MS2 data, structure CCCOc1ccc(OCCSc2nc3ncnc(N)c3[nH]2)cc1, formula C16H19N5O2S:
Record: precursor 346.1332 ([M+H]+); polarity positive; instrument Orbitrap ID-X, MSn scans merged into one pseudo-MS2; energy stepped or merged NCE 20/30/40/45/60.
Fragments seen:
Big peaks, > 30 %: m/z 84.9854 166.0183 [C5H4N5S+] 167.0261 [C5H5N5S+] 194.0495 [C7H8N5S+] 346.1330 [C16H20N5O2S+]
Mid-size peaks, 5–30 %: m/z 54.0212 55.0290 59.9902 81.0325 82.0400 85.9932 108.0430 109.0283 [C6H5O2+] 110.0361 [C6H6O2+] 111.9964 113.0042 139.0073 140.0151 168.0339 [C5H6N5S+] 177.0231 [C7H5N4S+]
